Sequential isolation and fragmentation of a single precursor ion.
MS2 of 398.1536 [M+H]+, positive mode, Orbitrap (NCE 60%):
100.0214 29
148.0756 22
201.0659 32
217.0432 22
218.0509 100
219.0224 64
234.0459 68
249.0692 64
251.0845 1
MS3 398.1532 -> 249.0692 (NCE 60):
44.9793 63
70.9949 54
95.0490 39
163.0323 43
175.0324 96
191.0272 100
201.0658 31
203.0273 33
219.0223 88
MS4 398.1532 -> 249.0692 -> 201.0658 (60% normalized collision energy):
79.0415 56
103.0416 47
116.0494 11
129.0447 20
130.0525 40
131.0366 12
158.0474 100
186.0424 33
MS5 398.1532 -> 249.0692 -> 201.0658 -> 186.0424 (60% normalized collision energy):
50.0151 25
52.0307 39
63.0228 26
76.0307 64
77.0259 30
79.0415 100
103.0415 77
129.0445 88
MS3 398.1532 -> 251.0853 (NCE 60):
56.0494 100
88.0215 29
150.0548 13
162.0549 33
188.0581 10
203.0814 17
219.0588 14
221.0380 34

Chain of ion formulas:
C21H24N3O3S+ -(C9H11NO)-> C12H13N2O2S+ -(CH4S)-> C11H9N2O2+ -(CH3)-> C10H6N2O2+
Give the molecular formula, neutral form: C21H23N3O3S
Compound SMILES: COc1ccc(OC)c(Nc2nc(CC(=O)Nc3cccc(C)c3C)cs2)c1
